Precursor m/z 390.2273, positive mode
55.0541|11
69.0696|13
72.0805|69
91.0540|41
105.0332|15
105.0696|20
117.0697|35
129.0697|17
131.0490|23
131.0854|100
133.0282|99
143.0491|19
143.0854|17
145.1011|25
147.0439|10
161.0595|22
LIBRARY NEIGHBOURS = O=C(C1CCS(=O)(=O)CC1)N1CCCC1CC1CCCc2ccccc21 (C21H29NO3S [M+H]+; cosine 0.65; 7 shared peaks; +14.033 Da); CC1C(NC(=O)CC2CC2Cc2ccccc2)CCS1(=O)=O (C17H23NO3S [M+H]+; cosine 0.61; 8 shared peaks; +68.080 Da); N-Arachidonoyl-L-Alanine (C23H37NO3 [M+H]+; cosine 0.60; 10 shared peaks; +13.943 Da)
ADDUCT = [M+H-H2O]+
FORMULA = C22H33NO6
CLASS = Organoheterocyclic compounds / Naphthofurans
NP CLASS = Terpenoids; Sesquiterpenoids
GROUPS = ester; lactone; amide; alcohol
SMILES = CC(=O)NC(C(=O)OC1CCC(C)(C)C2CC=C3C(=O)OCC3(O)C12C)C(C)C
NAME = Berkedrimane B
REPORTED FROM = Penicillium solitum
INSTRUMENT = Orbitrap ID-X
COLLISION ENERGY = NCE 60%
